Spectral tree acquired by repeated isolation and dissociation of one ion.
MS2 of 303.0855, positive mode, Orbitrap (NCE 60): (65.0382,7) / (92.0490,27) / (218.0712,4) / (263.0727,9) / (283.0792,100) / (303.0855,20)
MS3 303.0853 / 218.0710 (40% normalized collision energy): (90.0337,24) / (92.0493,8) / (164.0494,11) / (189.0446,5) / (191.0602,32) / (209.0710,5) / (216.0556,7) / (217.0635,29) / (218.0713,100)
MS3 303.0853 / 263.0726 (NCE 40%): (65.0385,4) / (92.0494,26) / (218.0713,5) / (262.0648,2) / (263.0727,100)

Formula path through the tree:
C15H10F3N4+, minus CH2F3N gives C14H8N3+
C15H10F3N4+, minus F2H2 gives C15H8FN4+
Precursor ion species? [M+H]+. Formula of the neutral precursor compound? C15H9F3N4. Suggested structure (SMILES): FC(F)(F)c1nc2ccc(-c3nc4ccccc4[nH]3)cc2[nH]1.
